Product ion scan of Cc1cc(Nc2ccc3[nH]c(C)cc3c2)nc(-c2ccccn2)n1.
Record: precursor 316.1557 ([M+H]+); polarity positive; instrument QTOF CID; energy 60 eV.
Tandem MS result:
77.039 10
78.035 11
103.055 48
105.045 21
128.050 3
129.058 4
130.066 100
143.073 2
144.081 12
145.078 4
155.061 3
156.069 5
195.092 6
